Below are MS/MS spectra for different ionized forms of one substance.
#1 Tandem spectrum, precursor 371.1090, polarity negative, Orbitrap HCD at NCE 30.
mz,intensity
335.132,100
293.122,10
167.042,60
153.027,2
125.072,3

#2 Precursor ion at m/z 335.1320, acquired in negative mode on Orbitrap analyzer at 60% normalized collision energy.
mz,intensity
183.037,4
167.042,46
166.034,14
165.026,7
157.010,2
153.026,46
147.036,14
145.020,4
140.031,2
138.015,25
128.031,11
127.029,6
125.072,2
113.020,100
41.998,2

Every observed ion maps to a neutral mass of 336.1396 from 371.1090 as [M+Cl]-, 336.1393 from 335.1320 as [M-H]-.
Molecular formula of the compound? C16H18F2N4O2
Assign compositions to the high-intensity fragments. from the [M-H]- precursor, 167.042 C8H5F2N2-, 166.034 C8H4F2N2-, 153.026 C7H3F2N2-, 147.036 C8H4FN2-, 138.015 C7H2F2N-
Enter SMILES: CC(=O)N1CCC(NC(=O)Cn2cnc3cc(F)c(F)cc32)CC1
